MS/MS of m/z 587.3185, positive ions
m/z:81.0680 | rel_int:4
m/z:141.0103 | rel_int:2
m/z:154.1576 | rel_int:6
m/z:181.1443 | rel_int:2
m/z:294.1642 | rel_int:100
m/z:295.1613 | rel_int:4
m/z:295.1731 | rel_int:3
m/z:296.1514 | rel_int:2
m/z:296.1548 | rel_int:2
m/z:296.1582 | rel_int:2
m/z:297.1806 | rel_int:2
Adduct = [2M+H]+
Neutral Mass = 293.1562
Formula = C15H23N3OS
Precursor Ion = C30H47N6O2S2+
Rdbe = 6
Groups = urea, piperidine, thiazole
Smiles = Cc1csc(NC(=O)N2CCCC3(CCCCC3)C2)n1
Name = N-(4-methyl-1,3-thiazol-2-yl)-2-azaspiro[5.5]undecane-2-carboxamide
Instrument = Bruker timsTOF Pro 2
Collision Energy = 40 eV
Ccs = 238.1
